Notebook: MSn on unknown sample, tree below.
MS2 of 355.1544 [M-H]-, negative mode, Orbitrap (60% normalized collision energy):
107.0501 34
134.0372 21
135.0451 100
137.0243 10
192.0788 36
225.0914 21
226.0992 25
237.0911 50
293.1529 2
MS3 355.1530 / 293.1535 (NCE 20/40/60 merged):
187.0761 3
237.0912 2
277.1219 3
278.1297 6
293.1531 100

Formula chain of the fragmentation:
C21H23O5-, minus CH2O3 gives C20H21O2-
Question: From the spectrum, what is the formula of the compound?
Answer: C21H24O5
Question: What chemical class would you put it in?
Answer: Phenylpropanoids and polyketides > Stilbenes
Question: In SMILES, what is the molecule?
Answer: C(Cc1ccccc1)c1cc(OC)c2c(c1C(=O)O)OC(C(C)(C)O)C2
